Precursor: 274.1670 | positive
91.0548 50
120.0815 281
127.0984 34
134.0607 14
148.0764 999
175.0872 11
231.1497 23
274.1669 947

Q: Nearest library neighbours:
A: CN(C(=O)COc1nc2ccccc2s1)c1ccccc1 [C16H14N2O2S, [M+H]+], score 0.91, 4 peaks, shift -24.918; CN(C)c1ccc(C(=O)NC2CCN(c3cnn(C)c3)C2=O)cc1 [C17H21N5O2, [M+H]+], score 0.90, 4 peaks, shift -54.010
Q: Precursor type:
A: [M+H]+
Q: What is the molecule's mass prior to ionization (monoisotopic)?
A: 273.1590
Q: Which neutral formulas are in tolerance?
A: C11H20FN5O2 (-1.4 ppm), C14H19N5O (+2.8 ppm), C8H21F2N5O3 (-5.6 ppm), C9H19F4N5 (+7.6 ppm), C13H23NO5 (+7.7 ppm); 10 CHNOPSFCl formulas within 10 ppm
Q: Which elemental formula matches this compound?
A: C14H19N5O
Q: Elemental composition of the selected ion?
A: C14H20N5O+
Q: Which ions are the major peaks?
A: 148.0764 C9H10NO+; 127.0984 C5H11N4+; 120.0815 C8H10N+; 91.0548 C7H7+
Q: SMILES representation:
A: CN(C(=O)Cn1nnnc1C(C)(C)C)c1ccccc1
Q: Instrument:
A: Bruker timsTOF Pro 2
Q: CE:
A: 20 eV
Q: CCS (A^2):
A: 169.4
